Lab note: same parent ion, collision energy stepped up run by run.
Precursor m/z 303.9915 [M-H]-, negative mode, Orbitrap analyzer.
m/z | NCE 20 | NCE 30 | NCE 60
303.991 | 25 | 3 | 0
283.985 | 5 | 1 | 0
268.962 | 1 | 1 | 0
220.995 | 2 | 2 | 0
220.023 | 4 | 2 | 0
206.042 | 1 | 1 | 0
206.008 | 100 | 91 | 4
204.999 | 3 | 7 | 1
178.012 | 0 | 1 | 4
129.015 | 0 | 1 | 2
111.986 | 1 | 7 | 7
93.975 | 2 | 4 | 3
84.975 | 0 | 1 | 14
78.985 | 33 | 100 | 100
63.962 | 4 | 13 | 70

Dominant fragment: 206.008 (C10H5FNOS-) at low energy, 78.985 (CH3O2S-) at high energy.
{"formula": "C11H9F2NO3S2", "smiles": "c1(NS(C)(=O)=O)sccc1Oc1ccc(F)cc1F"}
